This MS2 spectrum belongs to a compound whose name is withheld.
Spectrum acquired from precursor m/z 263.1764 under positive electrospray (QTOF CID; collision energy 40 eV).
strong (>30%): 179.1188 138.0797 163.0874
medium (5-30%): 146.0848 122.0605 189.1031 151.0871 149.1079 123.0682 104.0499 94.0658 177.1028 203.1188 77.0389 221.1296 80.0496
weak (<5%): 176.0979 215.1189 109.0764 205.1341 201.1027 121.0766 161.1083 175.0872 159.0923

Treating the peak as [M+H]+ leaves a neutral of 263.1764 - 1.0073 = 262.1691 Da.
Got 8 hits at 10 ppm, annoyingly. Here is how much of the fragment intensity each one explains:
C8H22N8S +1.2 ppm, 7%
C15H22N2O2 +3.8 ppm, 96%
C10H23ClN6 +7.1 ppm, 73%
C12H26N2O2S -9.1 ppm, 1%
C8H19FN8O +9.7 ppm, 83%
m/z 221.1296: C12H17N2O2+ (C15H22N2O2); unassigned (C8H19FN8O).
Formula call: C15H22N2O2 | +3.8 ppm | RDBE 6
My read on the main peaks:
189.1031 C11H13N2O+, loss of C4H10O
179.1188 C10H15N2O+, loss of C5H8O
163.0874 C9H11N2O+, loss of C6H12O
151.0871 C8H11N2O+, loss of C7H12O
146.0848 C9H10N2+, loss of C6H13O2
138.0797 C7H10N2O+, loss of C8H13O
122.0605 C7H8NO+, loss of C8H15NO
Bond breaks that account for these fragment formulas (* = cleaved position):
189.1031 *c1cc(C)nc(N2CC(*)OC(C)C2)c1
179.1188 *C(C)CN(*)c1cc(CO)cc(C)n1
163.0874 *CN(C*)c1cc(CO)cc(C)n1
138.0797 *N(*)c1cc(CO)cc(C)n1
Confirmed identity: [2-(2-cyclopropyl-6-methylmorpholin-4-yl)-6-methylpyridin-4-yl]methanol, C15H22N2O2, Cc1cc(CO)cc(N2CC(C)OC(C3CC3)C2)n1
Closely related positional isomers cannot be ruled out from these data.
